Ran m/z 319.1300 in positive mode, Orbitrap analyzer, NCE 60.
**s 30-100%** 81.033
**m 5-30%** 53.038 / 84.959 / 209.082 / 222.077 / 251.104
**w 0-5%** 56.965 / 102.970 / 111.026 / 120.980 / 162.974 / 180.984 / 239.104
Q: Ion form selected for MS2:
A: [M+H]+
Q: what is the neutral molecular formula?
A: C17H14N6O
Q: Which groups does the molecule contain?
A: aniline nitrogen; benzene ring; furan; pyrimidine
Q: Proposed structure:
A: c1ccc(Nc2nc(NCc3ccco3)nc3nccnc23)cc1
